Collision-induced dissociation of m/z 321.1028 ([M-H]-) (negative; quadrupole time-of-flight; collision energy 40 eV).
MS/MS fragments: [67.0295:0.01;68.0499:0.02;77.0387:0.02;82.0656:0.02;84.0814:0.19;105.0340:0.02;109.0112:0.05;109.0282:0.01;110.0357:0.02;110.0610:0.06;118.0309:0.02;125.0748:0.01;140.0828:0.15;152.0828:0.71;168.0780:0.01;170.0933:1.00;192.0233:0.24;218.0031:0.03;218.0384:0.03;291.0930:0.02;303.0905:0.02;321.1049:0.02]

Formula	C14H18N4O3S
Smiles	c1(C=Cc2nnc(NC(=O)N(CCO)C(C)C)s2)ccco1
Name	1-{5-[2-(furan-2-yl)ethenyl]-1,3,4-thiadiazol-2-yl}-3-(2-hydroxyethyl)-3-(propan-2-yl)urea
